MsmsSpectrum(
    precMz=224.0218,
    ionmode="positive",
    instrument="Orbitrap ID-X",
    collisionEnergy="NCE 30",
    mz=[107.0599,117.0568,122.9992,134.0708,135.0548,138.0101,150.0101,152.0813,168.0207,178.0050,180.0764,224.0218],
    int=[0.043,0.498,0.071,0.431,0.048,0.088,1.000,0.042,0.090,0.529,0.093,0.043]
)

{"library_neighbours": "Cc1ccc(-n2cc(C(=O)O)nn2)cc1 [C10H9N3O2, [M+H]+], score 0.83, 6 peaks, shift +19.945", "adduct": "[M+H]+", "candidate_formulas": "C8H6N3O3P (-0.7 ppm), C9H6ClN3O2 (-1.5 ppm), C6H9NO6S (-2.4 ppm), C5H4F3N5S (+2.6 ppm), C7H10FNO2S2 (+3.7 ppm); 6 CHNOPSFCl formulas within 5 ppm", "formula": "C9H6ClN3O2"}
